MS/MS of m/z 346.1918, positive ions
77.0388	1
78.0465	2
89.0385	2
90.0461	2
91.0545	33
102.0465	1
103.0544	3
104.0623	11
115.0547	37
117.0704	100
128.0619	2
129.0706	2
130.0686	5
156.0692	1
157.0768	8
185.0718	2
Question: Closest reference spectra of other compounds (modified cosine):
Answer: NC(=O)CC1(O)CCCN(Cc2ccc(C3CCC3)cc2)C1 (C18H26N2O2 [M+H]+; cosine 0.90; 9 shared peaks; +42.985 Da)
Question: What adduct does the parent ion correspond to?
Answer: [M+H]+
Question: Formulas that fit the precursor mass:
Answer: C22H23N3O (+1.2 ppm), C12H24FN9S (-4.1 ppm), C11H25F2N5O5 (+6.2 ppm), C13H26F3N3O4 (-8.7 ppm), C11H29ClFN7S (-9.4 ppm); 36 CHNOPSFCl formulas within 10 ppm
Question: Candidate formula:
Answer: C22H23N3O
Question: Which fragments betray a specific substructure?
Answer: 91.0545 = benzyl/tropylium
Question: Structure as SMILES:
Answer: O=C(Cc1ccc(-n2cccn2)cc1)NCc1ccc(C2CCC2)cc1
Question: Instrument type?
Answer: Bruker timsTOF Pro 2
Question: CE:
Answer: 60 eV
Question: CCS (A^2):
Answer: 197.7
